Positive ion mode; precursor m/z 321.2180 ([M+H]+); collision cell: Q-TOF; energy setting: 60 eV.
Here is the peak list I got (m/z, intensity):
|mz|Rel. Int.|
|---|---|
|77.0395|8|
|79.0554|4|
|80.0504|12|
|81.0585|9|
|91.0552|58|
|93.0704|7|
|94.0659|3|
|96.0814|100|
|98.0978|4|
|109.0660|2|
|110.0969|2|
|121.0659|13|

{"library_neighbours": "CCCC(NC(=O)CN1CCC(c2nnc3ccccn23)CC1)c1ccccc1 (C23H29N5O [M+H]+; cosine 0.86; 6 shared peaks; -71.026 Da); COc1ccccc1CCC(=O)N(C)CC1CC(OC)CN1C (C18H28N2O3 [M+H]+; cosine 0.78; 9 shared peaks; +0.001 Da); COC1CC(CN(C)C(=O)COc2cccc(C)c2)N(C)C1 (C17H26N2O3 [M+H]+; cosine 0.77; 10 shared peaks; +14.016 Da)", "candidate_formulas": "C18H28N2O3 (+2.3 ppm), C16H30F2N2S (+3.0 ppm), C18H28F4 (-6.2 ppm), C15H32N2O3S (-8.2 ppm); 15 CHNOPSFCl formulas within 10 ppm", "formula": "C18H28N2O3", "fragments": "121.0659 C8H9O+; 96.0814 C6H10N+; 91.0552 C7H7+", "rdbe": "6", "smiles": "Cc1cccc(OCCC(=O)N2CCCC(O)(CN(C)C)C2)c1", "name": "1-{3-[(dimethylamino)methyl]-3-hydroxypiperidin-1-yl}-3-(3-methylphenoxy)propan-1-one"}
